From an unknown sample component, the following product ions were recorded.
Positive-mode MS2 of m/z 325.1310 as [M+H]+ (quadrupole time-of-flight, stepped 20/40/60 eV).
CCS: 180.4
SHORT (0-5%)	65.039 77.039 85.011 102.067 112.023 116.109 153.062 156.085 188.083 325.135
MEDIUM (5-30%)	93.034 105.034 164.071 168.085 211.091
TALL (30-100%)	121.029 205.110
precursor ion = C17H17N4O3+
fragments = 205.110 C10H13N4O+, 164.071 C9H10NO2+, 121.029 C7H5O2+, 105.034 C7H5O+, 93.034 C6H5O+
diagnostic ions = 105.034 = benzoyl; 77.039 = phenyl
formula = C17H16N4O3
smiles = O=C(NCCNc1noc(-c2ccccc2)n1)c1ccc(O)cc1
name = 4-hydroxy-N-{2-[(5-phenyl-1,2,4-oxadiazol-3-yl)amino]ethyl}benzamide
